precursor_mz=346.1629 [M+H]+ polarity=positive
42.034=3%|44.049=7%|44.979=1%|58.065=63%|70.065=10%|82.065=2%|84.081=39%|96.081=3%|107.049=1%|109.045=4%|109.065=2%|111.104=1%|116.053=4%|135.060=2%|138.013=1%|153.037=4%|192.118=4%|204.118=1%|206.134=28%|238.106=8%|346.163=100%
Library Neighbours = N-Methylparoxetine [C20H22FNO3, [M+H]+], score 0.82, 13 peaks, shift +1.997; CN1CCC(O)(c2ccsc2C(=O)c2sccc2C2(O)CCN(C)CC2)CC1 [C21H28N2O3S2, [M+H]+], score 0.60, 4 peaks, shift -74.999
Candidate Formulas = C12H28FN3O3S2 (0.0 ppm), C20H24FNOS (-1.9 ppm), C14H23F4NO4 (-2.0 ppm), C14H24ClN5O3 (-3.3 ppm); 25 CHNOPSFCl formulas within 5 ppm
Formula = C20H24FNOS
Smiles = COc1ccc(SCC2CN(C)CCC2c2ccc(F)cc2)cc1
Name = 4-({[4-(4-fluorophenyl)-1-methyl-3-piperidinyl]methyl}sulfanyl)phenyl methyl ether
Instrument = Orbitrap ID-X, MSn scans merged into one pseudo-MS2
Collision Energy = stepped or merged NCE 20/40/45/60
